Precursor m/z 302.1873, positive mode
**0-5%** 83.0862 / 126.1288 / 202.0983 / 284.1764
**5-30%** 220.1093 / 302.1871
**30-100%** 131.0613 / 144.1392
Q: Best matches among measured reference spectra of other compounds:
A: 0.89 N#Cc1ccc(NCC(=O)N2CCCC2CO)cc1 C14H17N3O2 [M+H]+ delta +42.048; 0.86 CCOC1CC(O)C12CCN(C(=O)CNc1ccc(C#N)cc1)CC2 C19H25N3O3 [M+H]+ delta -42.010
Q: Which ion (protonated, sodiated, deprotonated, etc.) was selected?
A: [M+H]+
Q: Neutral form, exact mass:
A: 301.1790
Q: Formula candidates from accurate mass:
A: C15H28NO3P (-2.2 ppm), C17H23N3O2 (+3.3 ppm), C10H20FN9O (+8.4 ppm), C14H24F5N (-9.5 ppm); 16 CHNOPSFCl formulas within 10 ppm
Q: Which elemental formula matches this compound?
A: C17H23N3O2
Q: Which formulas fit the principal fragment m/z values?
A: 220.1093 C11H14N3O2+, 144.1392 C8H18NO+, 131.0613 C8H7N2+
Q: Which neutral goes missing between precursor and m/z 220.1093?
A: C6H10
Q: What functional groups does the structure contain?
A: amide, alcohol, aniline nitrogen, nitrile, benzene ring
Q: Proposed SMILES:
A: CC1CCC(N(CCO)C(=O)CNc2ccc(C#N)cc2)C1
Q: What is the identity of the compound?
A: 2-[(4-cyanophenyl)amino]-N-(2-hydroxyethyl)-N-(3-methylcyclopentyl)acetamide
Q: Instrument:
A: Bruker timsTOF Pro 2
Q: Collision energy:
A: 20 eV
Q: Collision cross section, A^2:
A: 181.3
